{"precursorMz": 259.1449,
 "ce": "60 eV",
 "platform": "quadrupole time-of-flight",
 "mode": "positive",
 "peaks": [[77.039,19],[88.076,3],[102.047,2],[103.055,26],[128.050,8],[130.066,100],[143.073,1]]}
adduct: [M+H]+
formula: C15H18N2O2
smiles: c1ccc2c(CCC(=O)N3CCOCC3)c[nH]c2c1
